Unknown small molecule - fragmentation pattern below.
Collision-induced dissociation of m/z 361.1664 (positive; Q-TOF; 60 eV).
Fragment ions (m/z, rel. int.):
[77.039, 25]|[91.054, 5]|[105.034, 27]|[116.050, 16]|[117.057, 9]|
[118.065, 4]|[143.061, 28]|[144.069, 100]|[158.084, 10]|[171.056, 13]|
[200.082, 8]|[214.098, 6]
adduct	[M+H]+
diagnostic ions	105.034 = benzoyl; 77.039 = phenyl
formula	C21H20N4O2
groups	amide, benzene ring, piperazine, imidazole
smiles	O=C(c1ccccc1)N1CCN(C(=O)c2ccc(-n3ccnc3)cc2)CC1
name	1-benzoyl-4-[4-(1H-imidazol-1-yl)benzoyl]piperazine
